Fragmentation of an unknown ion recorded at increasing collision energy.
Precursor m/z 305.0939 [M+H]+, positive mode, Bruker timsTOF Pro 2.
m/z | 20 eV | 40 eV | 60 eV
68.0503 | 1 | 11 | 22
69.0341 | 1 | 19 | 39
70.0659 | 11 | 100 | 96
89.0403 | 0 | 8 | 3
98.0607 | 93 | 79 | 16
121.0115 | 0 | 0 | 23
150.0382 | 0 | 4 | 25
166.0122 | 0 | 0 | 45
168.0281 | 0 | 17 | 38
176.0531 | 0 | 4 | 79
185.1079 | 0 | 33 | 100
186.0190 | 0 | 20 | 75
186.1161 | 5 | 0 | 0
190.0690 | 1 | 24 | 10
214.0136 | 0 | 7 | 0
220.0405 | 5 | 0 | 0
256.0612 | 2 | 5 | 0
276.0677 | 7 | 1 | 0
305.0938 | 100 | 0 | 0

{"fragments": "190.0690 C11H12NS+, 176.0531 C10H10NS+, 168.0281 C8H7FNS+, 166.0122 C8H5FNS+, 98.0607 C5H8NO+, 70.0659 C4H8N+, 69.0341 C4H5O+, 68.0503 C4H6N+", "formula": "C13H15F3N2OS", "smiles": "Cc1ccc(NC(=O)C2CCNC2)c(SC(F)(F)F)c1"}
